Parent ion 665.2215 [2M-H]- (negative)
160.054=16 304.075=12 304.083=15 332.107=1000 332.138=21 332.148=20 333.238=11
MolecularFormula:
C16H19N3O3S
Annotated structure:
O=C(NC1CCS(=O)(=O)C2(CCC2)C1)c1ccc2[nH]cnc2c1
MS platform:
Bruker timsTOF Pro 2
CE:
20/40/60 eV combined
Collision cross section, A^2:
248.8
